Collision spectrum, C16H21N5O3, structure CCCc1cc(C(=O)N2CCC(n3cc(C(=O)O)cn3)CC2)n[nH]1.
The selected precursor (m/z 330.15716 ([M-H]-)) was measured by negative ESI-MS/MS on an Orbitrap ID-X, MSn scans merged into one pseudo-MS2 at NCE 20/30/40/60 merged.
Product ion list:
s, over 30%: 286.16715 / 67.03005
m, 5 to 30%: 330.15667 / 218.12983 / 198.11355 / 186.11358 / 112.07695 / 111.01999 / 109.07729 / 98.06123 / 85.02953 / 84.04552 / 73.02948 / 65.01447 / 41.99838
